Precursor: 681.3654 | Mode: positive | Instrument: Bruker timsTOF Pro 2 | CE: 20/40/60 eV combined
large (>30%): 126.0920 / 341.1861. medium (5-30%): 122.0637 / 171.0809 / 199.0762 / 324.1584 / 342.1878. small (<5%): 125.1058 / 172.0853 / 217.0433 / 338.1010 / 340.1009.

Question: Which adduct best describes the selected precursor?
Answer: [2M+H]+
Question: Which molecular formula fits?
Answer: C20H24N2O3
Question: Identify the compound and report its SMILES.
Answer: COc1ccc2cccc(CC(=O)NC3CCCC(C(N)=O)C3)c2c1
Question: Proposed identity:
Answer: 3-[2-(7-methoxynaphthalen-1-yl)acetamido]cyclohexane-1-carboxamide
